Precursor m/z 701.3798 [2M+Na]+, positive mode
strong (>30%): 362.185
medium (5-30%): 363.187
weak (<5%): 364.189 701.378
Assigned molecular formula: C20H25N3O2. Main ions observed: 362.185 C20H25N3NaO2+. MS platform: Bruker timsTOF Pro 2. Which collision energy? 20 eV. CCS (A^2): 265.4.
